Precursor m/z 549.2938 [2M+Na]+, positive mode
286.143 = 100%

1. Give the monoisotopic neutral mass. 263.1521
2. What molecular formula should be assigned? C15H21NO3
3. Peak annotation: 286.143 C15H21NNaO3+
4. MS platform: Bruker timsTOF Pro 2
5. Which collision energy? 20 eV
6. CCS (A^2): 221.5
